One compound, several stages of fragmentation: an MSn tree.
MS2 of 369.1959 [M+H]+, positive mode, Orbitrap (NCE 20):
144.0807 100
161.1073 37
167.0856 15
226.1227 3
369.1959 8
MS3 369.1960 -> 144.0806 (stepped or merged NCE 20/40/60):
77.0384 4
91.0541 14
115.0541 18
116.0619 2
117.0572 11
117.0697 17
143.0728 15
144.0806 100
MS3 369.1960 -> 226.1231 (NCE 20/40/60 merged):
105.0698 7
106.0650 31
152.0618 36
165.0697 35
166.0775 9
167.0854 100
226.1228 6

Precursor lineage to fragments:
C25H25N2O+ -(C15H15NO)-> C10H10N+
C25H25N2O+ -(C10H9N)-> C15H16NO+
1. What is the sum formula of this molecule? C25H24N2O
2. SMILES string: C(Cc1c[nH]c2ccccc12)NC(=O)CC(c1ccccc1)c1ccccc1
